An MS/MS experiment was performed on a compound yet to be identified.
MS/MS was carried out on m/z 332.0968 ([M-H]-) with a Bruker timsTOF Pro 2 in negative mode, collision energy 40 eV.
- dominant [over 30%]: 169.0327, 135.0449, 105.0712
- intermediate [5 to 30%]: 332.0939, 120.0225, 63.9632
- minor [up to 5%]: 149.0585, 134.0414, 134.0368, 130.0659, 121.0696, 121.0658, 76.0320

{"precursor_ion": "C17H18NO4S-", "fragments": "169.0327 C8H9O2S-, 135.0449 C8H7O2-, 120.0225 C7H4O2-, 105.0712 C8H9-, 63.9632 O2S-", "formula": "C17H19NO4S", "smiles": "COC(=O)c1ccc(CNS(=O)(=O)c2ccc(C)cc2C)cc1"}
